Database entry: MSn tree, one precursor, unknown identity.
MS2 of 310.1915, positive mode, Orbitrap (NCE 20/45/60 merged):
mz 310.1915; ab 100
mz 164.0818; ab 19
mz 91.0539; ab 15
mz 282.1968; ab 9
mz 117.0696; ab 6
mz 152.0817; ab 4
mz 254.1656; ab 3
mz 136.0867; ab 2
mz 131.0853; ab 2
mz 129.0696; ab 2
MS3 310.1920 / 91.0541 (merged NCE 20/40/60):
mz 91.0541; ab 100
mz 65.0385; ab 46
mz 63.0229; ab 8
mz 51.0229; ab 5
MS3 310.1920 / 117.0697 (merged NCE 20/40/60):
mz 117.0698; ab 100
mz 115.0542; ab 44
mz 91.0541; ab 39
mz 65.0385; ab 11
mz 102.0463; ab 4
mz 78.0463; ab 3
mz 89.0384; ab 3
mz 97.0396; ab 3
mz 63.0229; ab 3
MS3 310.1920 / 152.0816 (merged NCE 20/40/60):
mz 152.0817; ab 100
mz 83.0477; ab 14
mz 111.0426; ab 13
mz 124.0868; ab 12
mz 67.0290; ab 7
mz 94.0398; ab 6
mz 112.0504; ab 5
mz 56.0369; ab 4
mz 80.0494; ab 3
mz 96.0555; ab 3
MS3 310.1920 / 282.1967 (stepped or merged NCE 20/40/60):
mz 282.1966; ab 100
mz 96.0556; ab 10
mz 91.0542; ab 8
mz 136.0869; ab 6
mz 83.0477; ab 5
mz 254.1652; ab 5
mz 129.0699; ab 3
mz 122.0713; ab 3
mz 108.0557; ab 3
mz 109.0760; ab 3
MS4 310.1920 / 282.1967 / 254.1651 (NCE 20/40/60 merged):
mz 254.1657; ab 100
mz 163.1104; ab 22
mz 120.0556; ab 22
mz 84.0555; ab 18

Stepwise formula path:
C19H24N3O+, minus C12H17N3O gives C7H7+
C19H24N3O+, minus C10H15N3O gives C9H9+
C19H24N3O+, minus C12H14 gives C7H10N3O+
C19H24N3O+, minus CO gives C18H24N3+, minus C2H4 gives C16H20N3+
What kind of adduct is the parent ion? [M+H]+. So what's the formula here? C19H23N3O. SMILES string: N1(c2nccn(C3CC3)c2=O)CCC(Cc2ccccc2)CC1.
